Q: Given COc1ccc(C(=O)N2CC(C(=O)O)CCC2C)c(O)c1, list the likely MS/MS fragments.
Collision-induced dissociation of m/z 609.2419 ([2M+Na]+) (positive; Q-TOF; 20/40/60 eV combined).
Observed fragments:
> 166.0843 100 C7H13NNaO2+
> 173.0219 22 C8H6NaO3+
> 208.0858 3
> 221.0799 5
> 221.0846 6 C15H11NO+
> 316.1159 95 C15H19NNaO5+
